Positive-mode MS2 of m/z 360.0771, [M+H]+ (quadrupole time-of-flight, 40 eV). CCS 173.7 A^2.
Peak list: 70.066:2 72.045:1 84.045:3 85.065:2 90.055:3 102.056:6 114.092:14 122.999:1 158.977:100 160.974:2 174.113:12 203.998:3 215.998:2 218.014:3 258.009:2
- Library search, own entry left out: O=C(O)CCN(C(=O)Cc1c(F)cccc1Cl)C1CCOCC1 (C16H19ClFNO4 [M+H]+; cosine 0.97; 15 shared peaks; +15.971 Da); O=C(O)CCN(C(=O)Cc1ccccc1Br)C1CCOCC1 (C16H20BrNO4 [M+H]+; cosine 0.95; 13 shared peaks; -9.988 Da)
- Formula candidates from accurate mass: C12H14FN5O5S (-0.4 ppm), C16H19Cl2NO4 (+2.0 ppm), C14H18ClN3O4S (-2.3 ppm); 120 CHNOPSFCl formulas within 10 ppm
- Predicted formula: C16H19Cl2NO4
- Fragmentation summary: 174.113 C8H16NO3+; 158.977 C7H5Cl2+; 114.092 C6H12NO+; 102.056 C4H8NO2+; 84.045 C4H6NO+
- What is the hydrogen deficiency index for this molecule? 7
- Molecular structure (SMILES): O=C(O)CCN(C(=O)Cc1c(Cl)cccc1Cl)C1CCOCC1
